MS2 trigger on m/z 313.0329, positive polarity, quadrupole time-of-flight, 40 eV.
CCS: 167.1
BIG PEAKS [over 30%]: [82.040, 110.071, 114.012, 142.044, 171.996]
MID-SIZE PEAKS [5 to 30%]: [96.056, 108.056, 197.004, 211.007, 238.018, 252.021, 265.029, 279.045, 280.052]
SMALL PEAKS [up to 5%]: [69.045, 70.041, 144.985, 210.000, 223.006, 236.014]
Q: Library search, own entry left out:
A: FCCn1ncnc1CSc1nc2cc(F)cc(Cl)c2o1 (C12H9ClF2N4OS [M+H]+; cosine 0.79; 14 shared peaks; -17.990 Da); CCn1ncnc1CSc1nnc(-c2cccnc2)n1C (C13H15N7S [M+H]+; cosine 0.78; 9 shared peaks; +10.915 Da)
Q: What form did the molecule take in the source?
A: [M+H]+
Q: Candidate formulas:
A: C12H10ClFN4OS (+2.7 ppm), C11H12Cl2F2N2O2 (+4.0 ppm), C9H5F5N4O3 (-8.2 ppm); 89 CHNOPSFCl formulas within 10 ppm
Q: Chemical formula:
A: C12H10ClFN4OS
Q: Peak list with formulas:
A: 114.012 C3H4N3S+, 110.071 C5H8N3+, 82.040 C3H4N3+
Q: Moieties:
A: thioether; benzene ring; aryl fluoride; aryl chloride
Q: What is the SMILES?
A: CCn1ncnc1CSc1nc2cc(F)cc(Cl)c2o1
